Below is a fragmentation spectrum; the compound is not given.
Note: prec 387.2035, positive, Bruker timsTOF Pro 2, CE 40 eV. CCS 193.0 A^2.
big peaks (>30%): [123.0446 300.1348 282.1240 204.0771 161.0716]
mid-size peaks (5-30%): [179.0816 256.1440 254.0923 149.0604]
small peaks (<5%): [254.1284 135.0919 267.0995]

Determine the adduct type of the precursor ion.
[M+H]+
Suggest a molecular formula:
C20H26N4O4
Which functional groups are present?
amide, morpholine, furan, pyrazole
Deduced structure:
Cc1cc(C(=O)NCC2CCn3ncc(C(=O)N4CCOCC4)c3C2)c(C)o1
Any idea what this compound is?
2,5-dimethyl-N-{[3-(morpholine-4-carbonyl)-4H,5H,6H,7H-pyrazolo[1,5-a]pyridin-5-yl]methyl}furan-3-carboxamide
